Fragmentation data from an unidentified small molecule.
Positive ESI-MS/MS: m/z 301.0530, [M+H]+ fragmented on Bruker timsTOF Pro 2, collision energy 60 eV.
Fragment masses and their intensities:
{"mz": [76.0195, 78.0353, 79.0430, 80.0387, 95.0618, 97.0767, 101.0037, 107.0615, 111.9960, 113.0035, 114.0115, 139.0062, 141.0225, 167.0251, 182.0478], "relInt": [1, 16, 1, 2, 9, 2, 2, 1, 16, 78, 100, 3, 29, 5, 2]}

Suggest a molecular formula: C11H13ClN4O2S. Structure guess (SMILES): Cc1nc(S(=O)(=O)N(C)c2ccc(Cl)cn2)cn1C.
